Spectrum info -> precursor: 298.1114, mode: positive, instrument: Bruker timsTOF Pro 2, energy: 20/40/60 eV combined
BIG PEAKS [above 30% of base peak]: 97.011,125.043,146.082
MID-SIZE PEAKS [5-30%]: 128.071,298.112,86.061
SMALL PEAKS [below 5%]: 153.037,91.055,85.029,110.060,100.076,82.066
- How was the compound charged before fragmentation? [M+H]+
- what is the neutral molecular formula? C14H19NO4S
- Proposed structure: CC(Cc1cccs1)C(=O)N1CCOC(CC(=O)O)C1
